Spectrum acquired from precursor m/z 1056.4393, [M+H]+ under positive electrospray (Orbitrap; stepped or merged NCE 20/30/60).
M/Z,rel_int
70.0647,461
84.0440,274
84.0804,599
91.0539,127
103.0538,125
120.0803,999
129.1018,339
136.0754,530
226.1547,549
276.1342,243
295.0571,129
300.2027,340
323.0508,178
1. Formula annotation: C46H65N13O12S2
2. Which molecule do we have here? Lypressin
3. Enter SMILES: C(CCN)CC(NC(=O)C1CCCN1C(=O)C1CSSCC(N)C(=O)NC(Cc2ccc(O)cc2)C(=O)NC(Cc2ccccc2)C(=O)NC(CCC(N)=O)C(=O)NC(CC(N)=O)C(=O)N1)C(=O)NCC(N)=O
